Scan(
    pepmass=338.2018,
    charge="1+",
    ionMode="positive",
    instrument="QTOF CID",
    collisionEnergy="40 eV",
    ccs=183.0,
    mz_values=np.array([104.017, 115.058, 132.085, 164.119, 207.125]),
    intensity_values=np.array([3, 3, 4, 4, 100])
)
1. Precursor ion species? [M+H]+
2. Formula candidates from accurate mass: C14H32N3O2PS (-2.3 ppm), C16H27N5OS (+2.6 ppm), C21H24FN3 (-2.7 ppm), C14H29FN3O3P (+4.4 ppm), C13H31N5OS2 (-7.4 ppm); 23 CHNOPSFCl formulas within 10 ppm
3. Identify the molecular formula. C16H27N5OS
4. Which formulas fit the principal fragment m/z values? 207.125 C10H15N4O+; 164.119 C9H14N3+; 132.085 C6H14NS+
5. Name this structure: 5-methyl-N-[2-(propan-2-yl)-5H,6H,7H,8H-[1,2,4]triazolo[1,5-a]pyridin-6-yl]-1,4-thiazepane-4-carboxamide
6. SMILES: CC(C)c1nc2n(n1)CC(NC(=O)N1CCSCCC1C)CC2
